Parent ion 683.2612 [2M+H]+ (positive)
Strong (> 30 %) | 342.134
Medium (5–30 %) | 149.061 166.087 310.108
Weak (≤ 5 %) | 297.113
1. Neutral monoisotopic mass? 341.1263
2. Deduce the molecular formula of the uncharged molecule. C19H19NO5
3. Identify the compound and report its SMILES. COC(=O)c1ccc(CNC(=O)Cc2ccc3c(c2)OCCO3)cc1
4. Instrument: Bruker timsTOF Pro 2
5. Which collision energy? 40 eV
6. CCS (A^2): 254.8
